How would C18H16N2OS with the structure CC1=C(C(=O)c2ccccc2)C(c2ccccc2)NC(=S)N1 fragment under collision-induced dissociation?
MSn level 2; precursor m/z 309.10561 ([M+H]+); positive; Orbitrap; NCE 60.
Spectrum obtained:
strong (>30%): 105.03320 [C7H5O+] 167.08543
medium (5-30%): 95.04884 128.06180 [C10H8+] 129.06961 [C10H9+] 152.06192 165.06987 166.07779 191.08556 [C15H11+]
weak (<5%): 77.03834 [C6H5+] 155.04878 [C11H7O+]
